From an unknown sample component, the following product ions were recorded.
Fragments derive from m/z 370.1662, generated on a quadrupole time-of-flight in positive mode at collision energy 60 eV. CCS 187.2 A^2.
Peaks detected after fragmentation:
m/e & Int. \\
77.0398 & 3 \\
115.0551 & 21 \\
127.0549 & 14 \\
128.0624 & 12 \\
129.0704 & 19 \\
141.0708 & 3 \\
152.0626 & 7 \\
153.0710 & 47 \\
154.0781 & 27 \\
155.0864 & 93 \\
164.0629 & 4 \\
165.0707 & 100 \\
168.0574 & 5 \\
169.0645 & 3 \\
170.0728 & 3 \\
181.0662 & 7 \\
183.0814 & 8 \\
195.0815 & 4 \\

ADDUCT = [M+H]+
FORMULA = C21H23NO5
SMILES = O=C(O)CN(C(=O)COc1ccccc1-c1ccccc1)C1CCOCC1
NAME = 2-(2-{[1,1'-biphenyl]-2-yloxy}-N-(oxan-4-yl)acetamido)acetic acid
